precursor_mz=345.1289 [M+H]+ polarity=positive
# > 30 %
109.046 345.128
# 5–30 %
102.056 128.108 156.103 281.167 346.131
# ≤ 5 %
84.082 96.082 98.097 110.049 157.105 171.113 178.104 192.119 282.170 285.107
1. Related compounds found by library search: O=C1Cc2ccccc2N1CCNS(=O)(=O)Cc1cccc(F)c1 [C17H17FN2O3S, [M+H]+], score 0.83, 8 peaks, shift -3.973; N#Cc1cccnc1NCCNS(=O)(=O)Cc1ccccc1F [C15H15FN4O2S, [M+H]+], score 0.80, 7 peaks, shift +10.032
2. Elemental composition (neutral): C15H21FN2O4S
3. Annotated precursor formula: C15H22FN2O4S+
4. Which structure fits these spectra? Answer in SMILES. COCC(=O)N1CCC(NS(=O)(=O)Cc2cccc(F)c2)CC1
5. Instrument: Bruker timsTOF Pro 2
6. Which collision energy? 20 eV
7. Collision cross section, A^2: 175.5
